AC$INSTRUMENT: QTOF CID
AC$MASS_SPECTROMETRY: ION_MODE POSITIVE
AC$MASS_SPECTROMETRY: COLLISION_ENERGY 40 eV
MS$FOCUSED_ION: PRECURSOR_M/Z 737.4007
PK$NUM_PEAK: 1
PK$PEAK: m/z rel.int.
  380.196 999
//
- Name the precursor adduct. [2M+Na]+
- Neutral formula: C20H27N3O3
